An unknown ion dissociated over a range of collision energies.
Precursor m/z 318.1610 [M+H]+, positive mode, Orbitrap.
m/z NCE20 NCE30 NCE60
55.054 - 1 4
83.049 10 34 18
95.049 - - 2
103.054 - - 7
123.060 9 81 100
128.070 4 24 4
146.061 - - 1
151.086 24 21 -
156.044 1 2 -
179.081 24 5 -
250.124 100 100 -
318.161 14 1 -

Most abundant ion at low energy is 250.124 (C14H17FNO2+); at high energy it is 123.060 (C8H8F+).
1. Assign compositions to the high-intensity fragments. 250.124 C14H17FNO2+; 179.081 C9H11N2O2+; 151.086 C8H11N2O+; 128.070 C6H10NO2+; 123.060 C8H8F+; 83.049 C5H7O+
2. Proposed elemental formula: C17H20FN3O2
3. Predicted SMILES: C(C1CCOC1C(=O)NCc1ccc(C)c(F)c1)n1cccn1
